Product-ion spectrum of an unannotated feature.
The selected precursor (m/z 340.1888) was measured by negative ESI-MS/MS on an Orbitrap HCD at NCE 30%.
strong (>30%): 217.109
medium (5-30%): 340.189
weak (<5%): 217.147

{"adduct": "[M-H]-", "formula": "C17H23N7O", "smiles": "CC(C)c1n[nH]c(CN2CCN(c3cccc4[nH]c(=O)[nH]c34)CC2)n1"}
